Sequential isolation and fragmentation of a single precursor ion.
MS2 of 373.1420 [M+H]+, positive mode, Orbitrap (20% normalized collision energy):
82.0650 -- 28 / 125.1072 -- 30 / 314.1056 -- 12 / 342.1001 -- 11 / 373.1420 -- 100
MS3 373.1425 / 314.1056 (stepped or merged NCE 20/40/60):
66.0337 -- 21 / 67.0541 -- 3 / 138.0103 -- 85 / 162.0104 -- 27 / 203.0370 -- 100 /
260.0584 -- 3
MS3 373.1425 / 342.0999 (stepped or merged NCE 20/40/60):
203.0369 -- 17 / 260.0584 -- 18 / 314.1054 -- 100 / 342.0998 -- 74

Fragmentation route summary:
C19H22ClN4O2+, minus C2H5NO gives C17H17ClN3O+
C19H22ClN4O2+, minus CH5N gives C18H17ClN3O2+
{"formula": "C19H21ClN4O2", "smiles": "CNC(=O)C1CCN(C(=O)c2cc(C)nc(-c3ccc(Cl)cc3)n2)CC1"}
